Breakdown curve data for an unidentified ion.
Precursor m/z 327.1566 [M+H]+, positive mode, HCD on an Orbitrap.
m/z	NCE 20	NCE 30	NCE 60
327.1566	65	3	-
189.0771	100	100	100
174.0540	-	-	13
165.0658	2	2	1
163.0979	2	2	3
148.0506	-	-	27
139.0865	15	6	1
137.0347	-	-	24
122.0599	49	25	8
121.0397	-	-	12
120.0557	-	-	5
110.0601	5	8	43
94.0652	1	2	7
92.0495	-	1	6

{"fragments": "189.0771 C9H9N4O+, 148.0506 C7H6N3O+, 139.0865 C7H11N2O+, 122.0599 C7H8NO+, 121.0397 C6H5N2O+, 110.0601 C6H8NO+", "formula": "C16H18N6O2", "smiles": "COc1ncccc1CNC(=O)Nc1cnc2c(c1)c(C)nn2C"}
